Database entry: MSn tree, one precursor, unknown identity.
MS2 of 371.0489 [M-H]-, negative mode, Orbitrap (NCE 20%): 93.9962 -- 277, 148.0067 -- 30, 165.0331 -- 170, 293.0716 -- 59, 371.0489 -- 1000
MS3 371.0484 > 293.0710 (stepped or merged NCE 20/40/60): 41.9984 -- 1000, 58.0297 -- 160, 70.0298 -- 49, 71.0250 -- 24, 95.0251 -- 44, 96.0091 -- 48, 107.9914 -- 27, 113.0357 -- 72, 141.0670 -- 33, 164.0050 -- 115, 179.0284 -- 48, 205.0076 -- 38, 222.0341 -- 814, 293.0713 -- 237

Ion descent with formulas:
C13H15N4O5S2- -(CH2O2S)-> C12H13N4O3S-
Formula: C13H16N4O5S2
Smiles: CS(=O)(=O)NC(=O)CCNC(=O)CCc1nc(-c2ccsc2)no1
